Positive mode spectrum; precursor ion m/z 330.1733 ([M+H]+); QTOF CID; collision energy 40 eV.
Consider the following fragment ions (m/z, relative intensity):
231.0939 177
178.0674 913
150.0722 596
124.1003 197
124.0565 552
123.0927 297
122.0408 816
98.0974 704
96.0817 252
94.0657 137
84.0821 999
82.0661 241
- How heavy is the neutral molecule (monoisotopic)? 329.1652
- Which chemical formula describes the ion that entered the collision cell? C17H21FN5O+
- Fragment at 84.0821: C5H10N+
- Deduce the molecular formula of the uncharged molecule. C17H20FN5O
- How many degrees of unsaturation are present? 10
- What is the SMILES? O=C1C(n2cc(CN3CCCC3)nn2)CCN1c1ccccc1F
